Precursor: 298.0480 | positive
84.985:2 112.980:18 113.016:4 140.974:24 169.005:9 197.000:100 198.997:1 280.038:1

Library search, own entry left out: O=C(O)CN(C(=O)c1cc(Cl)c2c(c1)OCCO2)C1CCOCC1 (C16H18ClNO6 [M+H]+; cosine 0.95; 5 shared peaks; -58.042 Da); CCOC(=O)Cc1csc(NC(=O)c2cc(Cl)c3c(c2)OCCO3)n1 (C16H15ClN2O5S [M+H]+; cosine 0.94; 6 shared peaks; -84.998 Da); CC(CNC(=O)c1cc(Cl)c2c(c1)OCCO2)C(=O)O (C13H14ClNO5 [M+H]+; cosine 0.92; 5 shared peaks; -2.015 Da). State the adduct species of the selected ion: [M+H]+. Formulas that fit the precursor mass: C13H12ClNO5 (+1.1 ppm), C6H10Cl2FN9 (-4.4 ppm), C12H13ClN3O2P (-9.0 ppm), C14H10F3NOS (-9.4 ppm); 57 CHNOPSFCl formulas within 10 ppm. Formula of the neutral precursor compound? C13H12ClNO5. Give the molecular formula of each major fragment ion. 197.000 C9H6ClO3+; 169.005 C8H6ClO2+; 140.974 C6H2ClO2+; 113.016 C6H6Cl+; 112.980 C5H2ClO+. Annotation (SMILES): O=C(NC1(C(=O)O)CC1)c1cc(Cl)c2c(c1)OCCO2. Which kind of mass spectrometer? Bruker timsTOF Pro 2. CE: stepped 20/40/60 eV. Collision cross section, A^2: 233.9.
